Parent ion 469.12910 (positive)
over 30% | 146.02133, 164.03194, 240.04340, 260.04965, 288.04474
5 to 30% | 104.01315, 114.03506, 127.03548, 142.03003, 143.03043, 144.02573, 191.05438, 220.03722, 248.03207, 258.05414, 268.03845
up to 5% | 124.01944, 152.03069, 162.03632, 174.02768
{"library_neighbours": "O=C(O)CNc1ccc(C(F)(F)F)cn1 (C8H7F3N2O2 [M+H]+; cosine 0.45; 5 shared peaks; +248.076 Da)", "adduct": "[M+H]+", "candidate_formulas": "C21H17F5N4O3 (-0.6 ppm), C11H24ClF2N8O6P (+1.1 ppm), C22H16N10OS (-2.4 ppm); 182 CHNOPSFCl formulas within 5 ppm", "formula": "C21H17F5N4O3", "smiles": "CN1CCCn2c1cc(OCc1cc(F)c(Oc3ccc(C(F)(F)F)nc3)c(F)c1)nc2=O", "name": "Lp-PLA2-IN-1", "instrument": "Orbitrap ID-X", "collision_energy": "60% (normalized)"}
